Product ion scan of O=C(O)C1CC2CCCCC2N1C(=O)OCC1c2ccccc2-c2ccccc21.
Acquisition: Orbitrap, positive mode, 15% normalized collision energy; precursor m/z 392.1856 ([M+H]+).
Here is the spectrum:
| m/z | rel. int. |
|---|---|
| 74.024 | 2 |
| 124.112 | 5 |
| 168.102 | 37 |
| 170.118 | 100 |
| 179.086 | 98 |
| 196.097 | 9 |
| 214.108 | 15 |
| 348.196 | 3 |
